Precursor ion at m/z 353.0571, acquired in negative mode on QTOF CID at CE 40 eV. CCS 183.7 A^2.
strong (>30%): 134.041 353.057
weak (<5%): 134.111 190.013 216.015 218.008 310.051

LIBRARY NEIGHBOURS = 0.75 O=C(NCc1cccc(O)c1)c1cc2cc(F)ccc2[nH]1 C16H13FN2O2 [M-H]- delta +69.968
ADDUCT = [M-H]-
FORMULA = C19H12F2N2OS
SMILES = c1cc(F)ccc1Cc1nc2scc(-c3ccc(F)cc3)c2c(=O)[nH]1
